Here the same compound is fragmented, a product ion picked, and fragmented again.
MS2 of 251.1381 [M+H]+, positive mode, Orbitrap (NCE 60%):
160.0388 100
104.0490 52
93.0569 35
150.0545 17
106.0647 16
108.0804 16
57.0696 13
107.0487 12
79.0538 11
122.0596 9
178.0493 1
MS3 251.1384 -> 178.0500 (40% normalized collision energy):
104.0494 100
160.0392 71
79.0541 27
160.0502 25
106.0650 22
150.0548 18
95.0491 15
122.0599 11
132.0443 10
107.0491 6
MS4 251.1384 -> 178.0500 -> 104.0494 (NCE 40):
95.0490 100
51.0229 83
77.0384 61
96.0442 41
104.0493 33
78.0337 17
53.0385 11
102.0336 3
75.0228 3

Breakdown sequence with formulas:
C13H19N2O3+ -(C4H11N)-> C9H8NO3+ -(C2H2O3)-> C7H6N+
- Which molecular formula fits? C13H18N2O3
- Structural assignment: Cc1ccc(C(=O)O)cc1NC(=O)NC(C)(C)C
